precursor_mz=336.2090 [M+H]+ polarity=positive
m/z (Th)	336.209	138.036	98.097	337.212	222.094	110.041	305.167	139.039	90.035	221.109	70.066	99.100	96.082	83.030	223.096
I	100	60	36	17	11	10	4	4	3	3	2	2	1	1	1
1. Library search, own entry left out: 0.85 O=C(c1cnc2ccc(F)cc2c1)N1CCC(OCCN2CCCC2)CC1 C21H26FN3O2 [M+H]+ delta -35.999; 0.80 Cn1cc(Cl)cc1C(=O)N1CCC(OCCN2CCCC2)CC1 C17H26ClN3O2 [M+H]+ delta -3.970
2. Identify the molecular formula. C18H26FN3O2
3. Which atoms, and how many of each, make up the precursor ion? C18H27FN3O2+
4. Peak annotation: 305.167 C17H22FN2O2+; 222.094 C12H13FNO2+; 138.036 C7H5FNO+; 110.041 C6H5FN+; 98.097 C6H12N+
5. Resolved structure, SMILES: CC(C)CC(=O)Nc1ccc(C(=O)NC2CCCN(C)C2)cc1F
6. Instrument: Bruker timsTOF Pro 2
7. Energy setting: stepped 20/40/60 eV
8. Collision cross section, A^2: 197.9
